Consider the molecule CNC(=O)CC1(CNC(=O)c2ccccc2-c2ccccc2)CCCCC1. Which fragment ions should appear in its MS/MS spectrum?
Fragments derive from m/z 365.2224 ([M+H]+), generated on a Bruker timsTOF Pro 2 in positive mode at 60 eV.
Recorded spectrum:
127.055 ... 2.6, 151.055 ... 8.8 = C12H7+, 152.063 ... 59.6 = C12H8+, 153.070 ... 100.0 = C12H9+, 167.155 ... 3.2 = C10H19N2+, 181.066 ... 29.5 = C13H9O+
